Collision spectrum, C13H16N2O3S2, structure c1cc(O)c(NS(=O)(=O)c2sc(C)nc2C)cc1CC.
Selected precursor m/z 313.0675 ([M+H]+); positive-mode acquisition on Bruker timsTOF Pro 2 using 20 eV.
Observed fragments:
[108.081, 2] C7H10N+, [114.038, 14] C5H8NS+, [136.076, 76] C8H10NO+, [178.000, 100] C5H8NO2S2+, [313.068, 49] C13H17N2O3S2+
CCS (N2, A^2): 168.7
